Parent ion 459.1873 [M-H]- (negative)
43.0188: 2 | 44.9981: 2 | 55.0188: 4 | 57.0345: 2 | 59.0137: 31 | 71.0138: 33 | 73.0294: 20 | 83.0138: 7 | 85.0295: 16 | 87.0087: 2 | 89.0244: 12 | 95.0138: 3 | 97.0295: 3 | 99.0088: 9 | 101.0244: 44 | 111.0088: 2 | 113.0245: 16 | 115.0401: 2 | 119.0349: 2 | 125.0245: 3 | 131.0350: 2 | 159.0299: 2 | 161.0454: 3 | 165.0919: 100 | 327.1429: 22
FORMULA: C21H32O11
FRAGMENTS: 165.0919 C10H13O2-; 113.0245 C5H5O3-; 101.0244 C4H5O3-; 89.0244 C3H5O3-; 85.0295 C4H5O2-; 73.0294 C3H5O2-; 71.0138 C3H3O2-; 59.0137 C2H3O2-
CLASS: Fatty acyl glycosides
NP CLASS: Shikimates and Phenylpropanoids; Phenylethanoids (C6-C2); Phenylethanoids
SMILES: CC(CCc1ccc(O)cc1)OC1OC(COC2OCC(O)(CO)C2O)C(O)C(O)C1O
MAIN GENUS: Betula
INSTRUMENT: Orbitrap ID-X
COLLISION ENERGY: NCE 45%
